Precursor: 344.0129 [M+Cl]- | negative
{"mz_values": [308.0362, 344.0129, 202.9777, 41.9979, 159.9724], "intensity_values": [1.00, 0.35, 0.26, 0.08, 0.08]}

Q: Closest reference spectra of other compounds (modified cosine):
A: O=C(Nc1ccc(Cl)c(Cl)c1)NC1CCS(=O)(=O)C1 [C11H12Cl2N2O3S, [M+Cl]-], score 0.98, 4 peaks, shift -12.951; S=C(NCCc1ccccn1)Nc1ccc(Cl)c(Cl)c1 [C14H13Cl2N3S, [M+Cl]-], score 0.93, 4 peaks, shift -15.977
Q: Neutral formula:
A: C14H13Cl2N3O
Q: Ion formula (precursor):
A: C14H13Cl3N3O-
Q: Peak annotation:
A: 308.0362 C14H12Cl2N3O-, 202.9777 C7H5Cl2N2O-, 159.9724 C6H4Cl2N-, 41.9979 CNO-
Q: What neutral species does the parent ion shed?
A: ClH (hydrogen chloride) to 308.0362
Q: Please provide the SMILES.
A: O=C(NCCc1ccncc1)Nc1ccc(Cl)c(Cl)c1
Q: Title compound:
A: N-(3,4-dichlorophenyl)-N'-[2-(4-pyridinyl)ethyl]urea
Q: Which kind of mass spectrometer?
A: Orbitrap ID-X
Q: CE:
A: NCE 15%
